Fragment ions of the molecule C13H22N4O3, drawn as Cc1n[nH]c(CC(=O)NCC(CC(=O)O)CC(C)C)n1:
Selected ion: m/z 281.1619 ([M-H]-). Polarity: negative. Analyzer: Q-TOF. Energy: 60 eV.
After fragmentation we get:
96.057; 100
94.041; 22
122.035; 21
95.049; 13
187.064; 5
158.118; 2
Ion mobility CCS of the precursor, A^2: 168.0
